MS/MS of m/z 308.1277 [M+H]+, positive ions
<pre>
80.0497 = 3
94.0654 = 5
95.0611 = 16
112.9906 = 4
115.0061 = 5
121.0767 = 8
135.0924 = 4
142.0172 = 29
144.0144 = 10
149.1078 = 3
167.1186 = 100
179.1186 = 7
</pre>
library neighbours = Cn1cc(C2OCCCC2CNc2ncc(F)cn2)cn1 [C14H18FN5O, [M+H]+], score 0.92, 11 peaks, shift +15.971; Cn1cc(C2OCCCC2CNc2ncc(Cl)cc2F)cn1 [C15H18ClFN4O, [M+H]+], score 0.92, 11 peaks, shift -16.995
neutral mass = 307.1200
formula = C14H18ClN5O
fragments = 179.1186 C10H15N2O+; 167.1186 C9H15N2O+; 142.0172 C5H5ClN3+; 135.0924 C8H11N2+; 121.0767 C7H9N2+; 115.0061 C4H4ClN2+; 95.0611 C5H7N2+; 94.0654 C6H8N+
smiles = Cn1cc(C2OCCCC2CNc2ncc(Cl)cn2)cn1
name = 5-chloro-N-{[(2R,3S)-2-(1-methyl-1H-pyrazol-4-yl)oxan-3-yl]methyl}pyrimidin-2-amine
instrument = Bruker timsTOF Pro 2
collision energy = stepped 20/40/60 eV
ccs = 169.2
